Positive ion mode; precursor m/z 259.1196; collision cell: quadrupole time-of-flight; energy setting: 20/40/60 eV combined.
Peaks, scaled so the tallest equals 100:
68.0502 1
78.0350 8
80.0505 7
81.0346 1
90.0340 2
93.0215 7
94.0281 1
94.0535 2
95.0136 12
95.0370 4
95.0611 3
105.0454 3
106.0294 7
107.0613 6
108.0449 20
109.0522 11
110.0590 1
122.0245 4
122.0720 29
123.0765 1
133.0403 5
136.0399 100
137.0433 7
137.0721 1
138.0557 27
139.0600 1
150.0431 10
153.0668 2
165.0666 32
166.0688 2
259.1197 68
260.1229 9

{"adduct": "[M+H]+", "formula": "C13H14N4O2", "smiles": "COc1ccc(C(=O)N2CCc3[nH]ncc3C2)cn1"}
